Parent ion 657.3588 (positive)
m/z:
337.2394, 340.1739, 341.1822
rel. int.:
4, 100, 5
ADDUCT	[2M+Na]+
FORMULA	C16H23N5O2
FRAGMENTS	340.1739 C16H23N5NaO2+
INSTRUMENT	Bruker timsTOF Pro 2
COLLISION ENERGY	20 eV
CCS	250.8
